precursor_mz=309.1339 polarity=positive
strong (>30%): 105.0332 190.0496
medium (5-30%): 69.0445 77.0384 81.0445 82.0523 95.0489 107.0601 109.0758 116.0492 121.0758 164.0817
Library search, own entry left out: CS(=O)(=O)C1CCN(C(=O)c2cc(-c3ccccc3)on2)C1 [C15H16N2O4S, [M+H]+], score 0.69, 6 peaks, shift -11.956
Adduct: [M+H]+
MolecularFormula: C17H16N4O2
Q: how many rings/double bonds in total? 12
Structure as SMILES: O=C(c1cc(-c2ccccc2)on1)N1CC(Cn2ccnc2)C1
Instrument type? Orbitrap ID-X
CE: NCE 60%
